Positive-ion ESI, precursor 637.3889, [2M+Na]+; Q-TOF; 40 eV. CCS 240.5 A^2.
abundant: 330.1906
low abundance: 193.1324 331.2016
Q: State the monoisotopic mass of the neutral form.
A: 307.2008
Q: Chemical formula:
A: C15H25N5O2
Q: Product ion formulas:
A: 330.1906 C15H25N5NaO2+
Q: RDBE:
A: 6
Q: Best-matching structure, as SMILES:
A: CCCC(=O)N1CCCN(C(=O)Nc2cc(C)nn2C)CC1
